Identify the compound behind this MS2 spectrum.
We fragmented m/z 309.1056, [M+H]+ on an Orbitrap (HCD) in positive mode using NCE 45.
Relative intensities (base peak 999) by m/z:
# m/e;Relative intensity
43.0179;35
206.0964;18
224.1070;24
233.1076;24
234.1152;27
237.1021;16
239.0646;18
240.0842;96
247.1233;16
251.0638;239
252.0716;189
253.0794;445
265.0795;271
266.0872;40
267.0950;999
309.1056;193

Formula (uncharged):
C18H16N2OS
Q: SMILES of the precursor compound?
CC(=O)CSc1nc2c(c(-c3ccccc3)c1C#N)CCC2
